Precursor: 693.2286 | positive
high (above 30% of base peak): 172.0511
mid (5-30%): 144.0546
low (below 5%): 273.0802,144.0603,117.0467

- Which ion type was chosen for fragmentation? [2M+H]+
- What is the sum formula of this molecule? C16H18N4O3S
- Name: ethyl 4-[3-(1H-1,2,4-triazol-5-yl)benzoyl]thiomorpholine-3-carboxylate
- SMILES: CCOC(=O)C1CSCCN1C(=O)c1cccc(-c2ncn[nH]2)c1
- Which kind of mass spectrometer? Bruker timsTOF Pro 2
- Energy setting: 60 eV
- CCS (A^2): 259.8
